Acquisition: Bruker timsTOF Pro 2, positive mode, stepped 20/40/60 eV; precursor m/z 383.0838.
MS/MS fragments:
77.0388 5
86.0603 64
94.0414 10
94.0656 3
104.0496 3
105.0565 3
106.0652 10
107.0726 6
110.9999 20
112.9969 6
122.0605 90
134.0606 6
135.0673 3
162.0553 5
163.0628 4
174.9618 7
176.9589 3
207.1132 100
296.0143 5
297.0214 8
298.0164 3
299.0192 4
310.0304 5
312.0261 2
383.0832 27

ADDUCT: [M+H]+
NEUTRAL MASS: 382.0754
FORMULA: C17H19ClN2O4S
SMILES: CCNC(=O)COc1ccc(N(C)S(=O)(=O)c2ccc(Cl)cc2)cc1
